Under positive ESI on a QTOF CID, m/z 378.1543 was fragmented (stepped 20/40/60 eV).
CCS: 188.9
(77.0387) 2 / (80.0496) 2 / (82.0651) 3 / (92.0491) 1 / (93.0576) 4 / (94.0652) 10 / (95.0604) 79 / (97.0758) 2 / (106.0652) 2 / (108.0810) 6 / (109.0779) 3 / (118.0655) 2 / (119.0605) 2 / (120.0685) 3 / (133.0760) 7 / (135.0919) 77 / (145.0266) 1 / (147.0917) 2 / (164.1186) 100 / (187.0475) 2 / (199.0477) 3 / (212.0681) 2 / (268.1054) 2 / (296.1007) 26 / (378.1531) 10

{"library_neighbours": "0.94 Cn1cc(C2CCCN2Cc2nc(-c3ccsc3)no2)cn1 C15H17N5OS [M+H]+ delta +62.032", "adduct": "[M+H]+", "formula": "C18H18F3N5O", "fragments": "296.1007 C14H13F3N3O+, 199.0477 C9H6F3N2+, 164.1186 C9H14N3+, 135.0919 C8H11N2+, 133.0760 C8H9N2+, 108.0810 C7H10N+, 95.0604 C5H7N2+, 94.0652 C6H8N+", "diagnostic_ions": "77.0387 = phenyl", "smiles": "Cn1cc(C2CCCN2Cc2nc(-c3cccc(C(F)(F)F)c3)no2)cn1"}
